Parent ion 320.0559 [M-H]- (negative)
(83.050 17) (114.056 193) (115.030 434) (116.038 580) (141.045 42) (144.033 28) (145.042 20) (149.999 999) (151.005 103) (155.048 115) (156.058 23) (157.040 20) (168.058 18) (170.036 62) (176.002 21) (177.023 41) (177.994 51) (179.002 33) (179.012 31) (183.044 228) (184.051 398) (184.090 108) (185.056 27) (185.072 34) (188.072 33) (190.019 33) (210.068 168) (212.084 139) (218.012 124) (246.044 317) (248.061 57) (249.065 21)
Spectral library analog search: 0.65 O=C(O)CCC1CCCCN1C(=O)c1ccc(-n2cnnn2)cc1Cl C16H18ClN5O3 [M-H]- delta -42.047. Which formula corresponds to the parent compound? C13H12ClN5O3. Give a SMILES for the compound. O=C(O)C1CCCN1C(=O)c1ccc(-n2cnnn2)cc1Cl. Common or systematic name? (2R)-1-[2-chloro-4-(1H-1,2,3,4-tetrazol-1-yl)benzoyl]pyrrolidine-2-carboxylic acid. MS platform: Bruker timsTOF Pro 2. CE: 40 eV. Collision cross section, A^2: 173.1.
